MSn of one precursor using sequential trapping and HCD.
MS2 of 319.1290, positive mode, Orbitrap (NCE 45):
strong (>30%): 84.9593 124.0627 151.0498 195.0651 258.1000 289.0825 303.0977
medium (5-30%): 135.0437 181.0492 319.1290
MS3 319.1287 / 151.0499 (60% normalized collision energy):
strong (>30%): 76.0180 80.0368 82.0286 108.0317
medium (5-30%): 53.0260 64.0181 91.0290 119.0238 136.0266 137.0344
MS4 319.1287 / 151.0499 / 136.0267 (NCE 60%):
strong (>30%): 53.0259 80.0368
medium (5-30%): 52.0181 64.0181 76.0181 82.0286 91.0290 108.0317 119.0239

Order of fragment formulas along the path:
C16H19N2O5+, minus C9H12O3 gives C7H7N2O2+, minus CH3 gives C6H4N2O2+
Adduct	[M+H]+
Formula	C16H18N2O5
Smiles	COc1ccc(NC(=O)c2cc(OC)c(OC)c(OC)c2)cn1
Name	3,4,5-trimethoxy-N-(6-methoxypyridin-3-yl)benzamide
